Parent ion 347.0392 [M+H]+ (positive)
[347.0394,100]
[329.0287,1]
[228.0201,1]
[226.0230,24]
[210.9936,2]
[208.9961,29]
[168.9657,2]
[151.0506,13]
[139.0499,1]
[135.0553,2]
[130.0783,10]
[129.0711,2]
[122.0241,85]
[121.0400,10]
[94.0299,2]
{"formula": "C16H15BrN2O2", "fragments": "226.0230 C10H13BrN+; 208.9961 C10H10Br+; 122.0241 C6H4NO2+", "smiles": "O=C(c1cccnc1O)N1CC(Cc2ccc(Br)cc2)C1", "instrument": "Bruker timsTOF Pro 2", "collision_energy": "20 eV", "ccs": "166.0"}
